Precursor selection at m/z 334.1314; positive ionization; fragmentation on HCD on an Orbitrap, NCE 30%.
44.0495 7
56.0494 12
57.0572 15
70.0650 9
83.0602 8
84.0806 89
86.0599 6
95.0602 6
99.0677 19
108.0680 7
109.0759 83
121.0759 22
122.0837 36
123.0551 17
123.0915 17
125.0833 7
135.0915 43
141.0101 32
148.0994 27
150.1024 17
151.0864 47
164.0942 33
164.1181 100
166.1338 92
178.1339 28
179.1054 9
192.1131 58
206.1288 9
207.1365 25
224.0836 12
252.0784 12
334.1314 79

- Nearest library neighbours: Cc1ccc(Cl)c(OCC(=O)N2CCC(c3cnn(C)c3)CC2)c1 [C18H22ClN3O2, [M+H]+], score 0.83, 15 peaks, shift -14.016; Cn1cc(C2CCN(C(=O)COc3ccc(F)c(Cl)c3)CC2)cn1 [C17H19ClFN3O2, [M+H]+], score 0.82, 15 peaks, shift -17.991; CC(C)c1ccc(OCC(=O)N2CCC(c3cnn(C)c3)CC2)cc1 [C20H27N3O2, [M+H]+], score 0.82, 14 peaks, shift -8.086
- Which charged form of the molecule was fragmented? [M+H]+
- Formulas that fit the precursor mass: C12H25F2NO3S2 (-0.8 ppm), C17H20ClN3O2 (-0.8 ppm), C14H24Cl2F3N (+1.0 ppm), C8H22ClFN7O2P (-1.2 ppm), C10H19F4N5OS (-1.6 ppm); 25 CHNOPSFCl formulas within 5 ppm
- Formula: C17H20ClN3O2
- Substructures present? amide, benzene ring, piperidine, pyrazole, aryl chloride
- Putative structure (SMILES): Cn1cc(C2CCN(C(=O)COc3ccccc3Cl)CC2)cn1
